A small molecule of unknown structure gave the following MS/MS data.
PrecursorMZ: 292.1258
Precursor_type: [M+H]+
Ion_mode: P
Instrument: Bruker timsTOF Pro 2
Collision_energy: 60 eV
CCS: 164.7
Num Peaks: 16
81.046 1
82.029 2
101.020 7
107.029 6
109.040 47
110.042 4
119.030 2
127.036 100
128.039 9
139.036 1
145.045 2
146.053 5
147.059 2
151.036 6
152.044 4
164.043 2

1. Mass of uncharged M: 291.1183
2. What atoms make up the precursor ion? C15H16F2N3O+
3. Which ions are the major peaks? 127.036 C7H5F2+, 109.040 C5H5N2O+, 107.029 C7H4F+
4. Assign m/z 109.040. C5H5N2O+
5. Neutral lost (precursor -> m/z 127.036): C8H11N3O
6. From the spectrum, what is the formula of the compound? C15H15F2N3O
7. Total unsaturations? 9
8. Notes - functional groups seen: amide, benzene ring, pyrazole, aryl fluoride
9. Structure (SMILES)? Cn1cc(C(=O)NC(c2cc(F)ccc2F)C2CC2)cn1
